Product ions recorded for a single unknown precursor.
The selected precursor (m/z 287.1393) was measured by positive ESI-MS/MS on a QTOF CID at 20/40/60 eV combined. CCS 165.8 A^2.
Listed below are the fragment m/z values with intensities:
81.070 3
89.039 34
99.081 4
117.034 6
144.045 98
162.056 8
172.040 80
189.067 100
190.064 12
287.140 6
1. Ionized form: [M+H]+
2. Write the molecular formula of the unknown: C16H18N2O3
3. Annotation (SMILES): CC1(NC(=O)c2cc3ccccc3c(=O)[nH]2)CCOCC1
